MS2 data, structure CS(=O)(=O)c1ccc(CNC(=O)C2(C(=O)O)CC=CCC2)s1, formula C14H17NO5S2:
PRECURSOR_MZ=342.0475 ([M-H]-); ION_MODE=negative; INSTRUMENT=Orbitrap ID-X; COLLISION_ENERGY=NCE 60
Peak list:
41.9981; 3 CNO-
56.9800; 4
63.9619; 38 O2S-
78.9854; 49 CH3O2S-
92.9799; 4 C5HS-
110.0066; 8 C5H4NS-
136.0221; 4
164.0169; 100 C8H6NOS-
